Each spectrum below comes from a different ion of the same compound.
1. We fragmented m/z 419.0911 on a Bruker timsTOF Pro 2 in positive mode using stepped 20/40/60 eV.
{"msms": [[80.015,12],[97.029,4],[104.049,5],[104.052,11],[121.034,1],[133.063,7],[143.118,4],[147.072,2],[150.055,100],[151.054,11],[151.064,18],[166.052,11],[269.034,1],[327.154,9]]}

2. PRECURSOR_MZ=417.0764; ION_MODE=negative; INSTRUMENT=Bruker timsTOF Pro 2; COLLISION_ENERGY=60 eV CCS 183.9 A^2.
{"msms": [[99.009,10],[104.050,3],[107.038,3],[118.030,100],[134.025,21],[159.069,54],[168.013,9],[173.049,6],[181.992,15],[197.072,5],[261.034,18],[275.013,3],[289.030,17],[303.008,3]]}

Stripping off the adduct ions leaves 418.0838 from 419.0911 as [M+H]+, 418.0837 from 417.0764 as [M-H]-.
Question: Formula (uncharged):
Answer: C19H18N2O7S
Question: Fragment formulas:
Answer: from the [M+H]+ precursor, 151.064 C8H9NO2+, 150.055 C8H8NO2+, 104.049 C7H6N+, 97.029 C5H5O2+
Question: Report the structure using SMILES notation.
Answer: O=C(O)C1CC(=O)N(c2ccc(S(=O)(=O)Nc3ccc4c(c3)OCCO4)cc2)C1
